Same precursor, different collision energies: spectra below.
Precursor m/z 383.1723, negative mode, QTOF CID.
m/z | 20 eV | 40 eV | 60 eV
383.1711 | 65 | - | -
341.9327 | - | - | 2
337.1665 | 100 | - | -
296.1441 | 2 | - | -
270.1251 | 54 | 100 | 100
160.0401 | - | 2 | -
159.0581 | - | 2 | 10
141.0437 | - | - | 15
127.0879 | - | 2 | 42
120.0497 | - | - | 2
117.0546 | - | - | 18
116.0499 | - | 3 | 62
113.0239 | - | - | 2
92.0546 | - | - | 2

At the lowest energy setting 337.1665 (C19H21N4O2-) is the base peak; at the highest, 270.1251 (C15H16N3O2-) is.
Question: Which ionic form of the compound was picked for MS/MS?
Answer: [M+HCOO]-
Question: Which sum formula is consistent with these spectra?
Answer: C19H22N4O2
Question: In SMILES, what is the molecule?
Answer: N#CCCCn1cc(C(=O)N2CCC(CC(N)=O)C2)c2ccccc21
